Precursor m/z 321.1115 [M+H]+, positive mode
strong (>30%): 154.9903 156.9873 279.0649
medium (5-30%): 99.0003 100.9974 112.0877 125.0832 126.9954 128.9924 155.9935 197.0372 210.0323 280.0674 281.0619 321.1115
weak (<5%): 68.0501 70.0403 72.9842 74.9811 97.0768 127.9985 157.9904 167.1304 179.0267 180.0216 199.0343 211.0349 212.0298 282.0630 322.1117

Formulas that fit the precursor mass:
C15H17ClN4O2 (+0.7 ppm), C15H25ClOS2 (+2.2 ppm), C13H21FN2O2S2 (+4.3 ppm), C11H21N4O3PS (-9.3 ppm); 72 CHNOPSFCl formulas within 10 ppm
Formula:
C15H17ClN4O2
What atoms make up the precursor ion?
C15H18ClN4O2+
Precursor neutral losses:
C3H6 (propene) to 279.0649
Rings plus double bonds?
9
What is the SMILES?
CC(C)Oc1ccc(Cl)cc1C(=O)N1CC(n2ccnn2)C1
MS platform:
Bruker timsTOF Pro 2
Energy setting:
stepped 20/40/60 eV
Collision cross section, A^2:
172.3
